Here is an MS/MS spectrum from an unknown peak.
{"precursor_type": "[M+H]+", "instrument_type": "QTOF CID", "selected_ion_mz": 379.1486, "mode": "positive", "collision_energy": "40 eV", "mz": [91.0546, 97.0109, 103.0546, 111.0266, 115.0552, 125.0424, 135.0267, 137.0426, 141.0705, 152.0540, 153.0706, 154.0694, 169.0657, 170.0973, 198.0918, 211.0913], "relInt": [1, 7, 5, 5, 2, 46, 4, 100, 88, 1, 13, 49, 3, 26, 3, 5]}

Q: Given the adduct [M+H]+, what is the neutral mass? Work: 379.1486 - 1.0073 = 378.1413 Da.
Mass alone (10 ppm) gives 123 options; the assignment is C22H22N2O2S, error +3.0 ppm, RDBE 13.
Given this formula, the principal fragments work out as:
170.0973 C12H12N+, loss of C10H11NO2S
154.0694 C8H12NS+, loss of C14H11NO2
141.0705 C11H9+, loss of C11H14N2O2S
137.0426 C8H9S+, loss of C14H14N2O2
125.0424 C7H9S+, loss of C15H14N2O2
Cleavage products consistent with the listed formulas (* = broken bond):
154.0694 *N1CCc2sccc2C1C
141.0705 *Cc1cccc2ccccc12
137.0426 *CCc1sccc1C(*)C
125.0424 *Cc1sccc1C(*)C
Taken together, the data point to N-(2-{4-methyl-4H,5H,6H,7H-thieno[3,2-c]pyridin-5-yl}-2-oxoethyl)-2-(naphthalen-1-yl)acetamide (C22H22N2O2S; CC1c2ccsc2CCN1C(=O)CNC(=O)Cc1cccc2ccccc12).
